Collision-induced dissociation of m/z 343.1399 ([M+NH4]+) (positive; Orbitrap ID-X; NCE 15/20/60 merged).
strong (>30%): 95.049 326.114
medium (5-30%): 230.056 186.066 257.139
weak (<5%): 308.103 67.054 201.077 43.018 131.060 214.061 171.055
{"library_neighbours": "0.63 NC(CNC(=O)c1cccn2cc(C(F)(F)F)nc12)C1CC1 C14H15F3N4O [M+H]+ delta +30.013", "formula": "C17H15N3O4", "smiles": "Cc1ccc(CC(=O)Nc2cccc(-n3ccc(C(=O)O)n3)c2)o1"}
